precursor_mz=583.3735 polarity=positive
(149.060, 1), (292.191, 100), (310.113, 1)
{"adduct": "[2M+H]+", "formula": "C17H25NO3", "smiles": "CCOc1cccc(C(=O)N2CCOCC2CC(C)C)c1", "instrument": "Bruker timsTOF Pro 2", "collision_energy": "20 eV", "ccs": "241.6"}
